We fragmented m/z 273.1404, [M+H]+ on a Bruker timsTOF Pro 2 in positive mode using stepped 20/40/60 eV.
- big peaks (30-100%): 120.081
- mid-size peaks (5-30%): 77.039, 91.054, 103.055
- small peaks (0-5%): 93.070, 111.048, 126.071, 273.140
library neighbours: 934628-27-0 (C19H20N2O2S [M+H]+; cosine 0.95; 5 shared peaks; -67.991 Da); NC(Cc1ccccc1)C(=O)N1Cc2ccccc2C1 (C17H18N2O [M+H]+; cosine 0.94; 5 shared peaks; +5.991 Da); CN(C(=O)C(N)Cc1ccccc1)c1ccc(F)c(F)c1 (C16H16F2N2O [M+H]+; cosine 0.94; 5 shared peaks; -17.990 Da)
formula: C16H17FN2O
fragments: 120.081 C8H10N+, 103.055 C8H7+, 93.070 C7H9+, 91.054 C7H7+, 77.039 C6H5+
diagnostic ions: 120.081 = phenylalanine immonium, 91.054 = benzyl/tropylium, 77.039 = phenyl
smiles: N(C)(C(=O)C(N)Cc1ccccc1)c1ccc(F)cc1
